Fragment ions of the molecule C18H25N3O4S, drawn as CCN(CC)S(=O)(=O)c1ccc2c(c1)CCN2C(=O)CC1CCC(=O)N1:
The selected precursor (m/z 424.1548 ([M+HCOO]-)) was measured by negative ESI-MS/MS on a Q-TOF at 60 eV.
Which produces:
(116.053 5%) (117.059 55%) (131.041 5%) (132.044 4%) (133.052 14%) (133.055 17%) (180.013 10%) (181.022 100%) (182.014 3%)
